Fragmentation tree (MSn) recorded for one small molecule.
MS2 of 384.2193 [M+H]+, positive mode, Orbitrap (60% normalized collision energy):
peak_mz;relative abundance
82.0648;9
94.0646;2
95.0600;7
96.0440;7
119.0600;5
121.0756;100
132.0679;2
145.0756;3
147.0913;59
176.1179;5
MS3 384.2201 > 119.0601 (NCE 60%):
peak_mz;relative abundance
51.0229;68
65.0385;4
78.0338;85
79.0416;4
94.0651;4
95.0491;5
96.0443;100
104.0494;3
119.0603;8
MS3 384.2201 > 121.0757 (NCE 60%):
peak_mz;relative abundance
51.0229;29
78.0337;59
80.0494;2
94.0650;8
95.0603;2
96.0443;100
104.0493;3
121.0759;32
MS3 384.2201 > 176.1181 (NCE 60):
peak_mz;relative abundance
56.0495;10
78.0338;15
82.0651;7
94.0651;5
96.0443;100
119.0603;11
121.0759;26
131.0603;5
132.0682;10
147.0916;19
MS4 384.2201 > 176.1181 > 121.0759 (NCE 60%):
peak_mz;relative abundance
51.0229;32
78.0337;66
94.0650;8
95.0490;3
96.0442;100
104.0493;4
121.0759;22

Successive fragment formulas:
C21H27FN5O+ -(C14H20FN3O)-> C7H7N2+
C21H27FN5O+ -(C14H18FN3O)-> C7H9N2+
C21H27FN5O+ -(C11H13FN2O)-> C10H14N3+ -(C3H5N)-> C7H9N2+
Question: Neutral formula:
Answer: C21H26FN5O
Question: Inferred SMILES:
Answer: CN1CCCN(C(=O)CN2CCN(c3ccccn3)CC2)c2ccc(F)cc21
